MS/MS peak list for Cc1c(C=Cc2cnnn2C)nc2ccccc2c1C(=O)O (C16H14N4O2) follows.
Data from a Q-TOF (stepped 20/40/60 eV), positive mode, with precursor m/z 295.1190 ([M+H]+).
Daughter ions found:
strong (>30%): 180.081 265.098 266.105 267.113 295.119
medium (5-30%): 167.073 181.089 192.075
Ion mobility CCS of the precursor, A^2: 170.3
